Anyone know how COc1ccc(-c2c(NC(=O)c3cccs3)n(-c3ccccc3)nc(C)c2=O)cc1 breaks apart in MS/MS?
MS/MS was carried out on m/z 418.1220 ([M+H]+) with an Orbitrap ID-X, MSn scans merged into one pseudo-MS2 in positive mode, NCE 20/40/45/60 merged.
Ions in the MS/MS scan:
82.9949 / 15
92.0493 / 4
110.9896 / 100
119.0490 / 4
175.0753 / 4
222.0914 / 3
264.1130 / 3
308.1393 / 13
309.1232 / 37
334.1184 / 2
418.1214 / 54
